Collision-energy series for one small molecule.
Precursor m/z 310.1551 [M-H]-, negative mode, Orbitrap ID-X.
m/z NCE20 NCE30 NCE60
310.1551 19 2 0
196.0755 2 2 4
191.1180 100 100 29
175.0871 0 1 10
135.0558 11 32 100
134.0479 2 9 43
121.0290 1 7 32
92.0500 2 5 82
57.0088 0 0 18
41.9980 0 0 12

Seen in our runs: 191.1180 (C11H15N2O-) tops the low-energy scan, 135.0558 (C7H7N2O-) tops the high-energy scan.
{"fragments": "191.1180 C11H15N2O-; 135.0558 C7H7N2O-; 134.0479 C7H6N2O-; 92.0500 C6H6N-; 57.0088 CHN2O-; 41.9980 CNO-", "formula": "C18H21N3O2", "smiles": "CC(C)(C)N(NC(=O)Nc1ccccc1)C(=O)c1ccccc1"}
